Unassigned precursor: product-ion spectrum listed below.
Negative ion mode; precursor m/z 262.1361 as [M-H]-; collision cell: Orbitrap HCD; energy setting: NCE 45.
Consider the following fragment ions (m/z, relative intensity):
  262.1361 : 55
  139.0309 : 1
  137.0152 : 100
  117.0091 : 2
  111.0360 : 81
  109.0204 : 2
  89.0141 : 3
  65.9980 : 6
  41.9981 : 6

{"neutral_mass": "263.1434", "precursor_ion": "C14H17FN3O-", "fragments": "137.0152 C6H2FN2O-, 111.0360 C5H4FN2-, 65.9980 C3NO-, 41.9981 CNO-", "diagnostic_ions": "41.9981 = cyanate", "formula": "C14H18FN3O", "rdbe": "7", "groups": "urea, pyridine, piperidine, aryl fluoride", "smiles": "O=C(Nc1ccc(F)nc1)N1CC2CCCC(C2)C1"}
